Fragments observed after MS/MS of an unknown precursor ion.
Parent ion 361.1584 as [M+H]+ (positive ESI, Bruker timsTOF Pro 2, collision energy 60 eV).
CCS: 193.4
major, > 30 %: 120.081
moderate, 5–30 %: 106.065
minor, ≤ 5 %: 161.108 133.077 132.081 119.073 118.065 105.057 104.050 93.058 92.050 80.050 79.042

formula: C19H24N2O3S
smiles: CC(C)Oc1ccc(S(=O)(=O)N2CCC(c3ccncc3)CC2)cc1
